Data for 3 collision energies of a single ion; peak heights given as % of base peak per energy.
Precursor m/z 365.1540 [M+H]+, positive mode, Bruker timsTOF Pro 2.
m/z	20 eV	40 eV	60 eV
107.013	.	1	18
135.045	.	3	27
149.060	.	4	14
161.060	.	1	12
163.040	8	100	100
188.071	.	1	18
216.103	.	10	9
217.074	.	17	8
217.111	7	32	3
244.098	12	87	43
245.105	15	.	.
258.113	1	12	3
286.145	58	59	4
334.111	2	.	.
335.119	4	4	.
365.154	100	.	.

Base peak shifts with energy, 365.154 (C18H25N2O4S+) first, then 163.040 (C9H7O3+) at the top of the ramp.
{"fragments": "286.145 C17H20NO3+, 258.113 C15H16NO3+, 244.098 C14H14NO3+, 217.111 C13H15NO2+, 216.103 C13H14NO2+, 188.071 C11H10NO2+, 163.040 C9H7O3+, 161.060 C10H9O2+", "formula": "C18H24N2O4S", "smiles": "C1C2(CCCN2C(=O)c2ccc3c(c2)OCCO3)CCCS1(=O)=NC"}
